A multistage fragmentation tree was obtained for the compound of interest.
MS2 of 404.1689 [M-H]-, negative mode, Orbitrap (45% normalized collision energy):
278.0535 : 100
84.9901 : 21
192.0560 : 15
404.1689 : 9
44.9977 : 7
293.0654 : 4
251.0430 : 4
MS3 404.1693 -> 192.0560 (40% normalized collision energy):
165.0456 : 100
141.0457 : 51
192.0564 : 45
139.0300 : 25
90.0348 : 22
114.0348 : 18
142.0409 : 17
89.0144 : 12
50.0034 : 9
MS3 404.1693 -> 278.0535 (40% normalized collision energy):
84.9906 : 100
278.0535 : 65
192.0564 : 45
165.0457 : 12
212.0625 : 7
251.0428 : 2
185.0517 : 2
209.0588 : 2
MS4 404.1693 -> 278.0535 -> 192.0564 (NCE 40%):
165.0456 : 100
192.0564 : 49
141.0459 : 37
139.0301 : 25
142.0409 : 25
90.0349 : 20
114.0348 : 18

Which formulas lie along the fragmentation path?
C20H21F3N5O- -(C8H15F3N2O)-> C12H6N3-
1. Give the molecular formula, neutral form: C20H22F3N5O
2. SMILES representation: CN1CCC(CNc2ccc3ncc(-c4cccc(OC(F)(F)F)c4)n3n2)CC1
